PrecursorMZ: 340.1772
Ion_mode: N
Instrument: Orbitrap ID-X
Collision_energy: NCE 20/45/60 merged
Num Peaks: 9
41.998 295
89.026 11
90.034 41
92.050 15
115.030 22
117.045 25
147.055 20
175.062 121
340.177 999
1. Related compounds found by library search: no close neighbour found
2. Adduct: [M-H]-
3. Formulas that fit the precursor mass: C15H27ClF3N3 (-0.2 ppm), C13H24ClN9 (+0.5 ppm), C13H23F4N5O (+1.8 ppm), C18H23N5O2 (-2.0 ppm), C12H28ClN5O4 (+4.4 ppm); 17 CHNOPSFCl formulas within 5 ppm
4. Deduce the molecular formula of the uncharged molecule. C18H23N5O2
5. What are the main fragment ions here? 175.062 C8H7N4O-, 90.034 C6H4N-, 41.998 CNO-
6. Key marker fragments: 41.998 = cyanate
7. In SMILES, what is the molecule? c1c(C(=O)NC2CC(=O)N(C3CCCCC3)C2)ccc2c1nnn2C
